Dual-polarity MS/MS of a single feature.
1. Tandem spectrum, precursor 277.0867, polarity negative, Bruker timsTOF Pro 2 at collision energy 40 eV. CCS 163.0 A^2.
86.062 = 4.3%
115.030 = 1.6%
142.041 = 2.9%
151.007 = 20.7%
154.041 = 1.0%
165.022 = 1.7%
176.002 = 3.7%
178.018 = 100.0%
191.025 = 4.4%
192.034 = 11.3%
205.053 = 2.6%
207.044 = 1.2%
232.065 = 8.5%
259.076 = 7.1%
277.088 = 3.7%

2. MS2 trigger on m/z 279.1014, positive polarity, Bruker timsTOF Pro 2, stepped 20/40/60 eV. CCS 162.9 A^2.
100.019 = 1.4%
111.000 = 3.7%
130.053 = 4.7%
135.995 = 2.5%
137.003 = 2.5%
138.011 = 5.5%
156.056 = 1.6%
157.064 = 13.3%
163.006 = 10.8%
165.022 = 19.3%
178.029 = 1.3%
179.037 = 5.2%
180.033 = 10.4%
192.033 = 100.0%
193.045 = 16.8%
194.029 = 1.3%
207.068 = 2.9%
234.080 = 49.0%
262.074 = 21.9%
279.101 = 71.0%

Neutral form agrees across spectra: 278.0940 from 277.0867 as [M-H]-; 278.0941 from 279.1014 as [M+H]+.
Proposed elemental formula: C13H15ClN4O. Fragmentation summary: from the [M+H]+ precursor, 262.074 C13H13ClN3O+; 234.080 C12H13ClN3+; 192.033 C9H7ClN3+; 165.022 C8H6ClN2+; 163.006 C8H4ClN2+. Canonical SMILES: CC(C)(CNc1ncnc2cc(Cl)ccc12)C(N)=O.
